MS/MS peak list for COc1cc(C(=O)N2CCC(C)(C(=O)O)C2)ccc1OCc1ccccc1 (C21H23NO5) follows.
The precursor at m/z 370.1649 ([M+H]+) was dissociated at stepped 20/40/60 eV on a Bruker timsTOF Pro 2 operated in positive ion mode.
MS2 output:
MINOR	130.0869 [C6H12NO2+]
INTERMEDIATE	84.0820 [C5H10N+], 121.0294 [C7H5O2+], 122.0372 [C7H6O2+], 149.0239 [C8H5O3+]
DOMINANT	91.0553 [C7H7+], 241.0870 [C15H13O3+], 370.1654 [C21H24NO5+]
